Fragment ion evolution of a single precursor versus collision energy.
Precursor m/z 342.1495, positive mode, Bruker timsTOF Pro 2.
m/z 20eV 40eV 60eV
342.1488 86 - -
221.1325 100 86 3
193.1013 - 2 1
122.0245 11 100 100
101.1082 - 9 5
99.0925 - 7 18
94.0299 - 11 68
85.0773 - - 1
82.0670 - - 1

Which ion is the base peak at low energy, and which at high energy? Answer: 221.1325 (C9H21N2O2S+) and 122.0245 (C6H4NO2+), respectively.
1. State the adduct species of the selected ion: [M+H]+
2. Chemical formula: C15H23N3O4S
3. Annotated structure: CCCCS(=O)(=O)N1CCCN(C(=O)c2cccnc2O)CC1
4. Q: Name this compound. 3-[4-(butane-1-sulfonyl)-1,4-diazepane-1-carbonyl]pyridin-2-ol
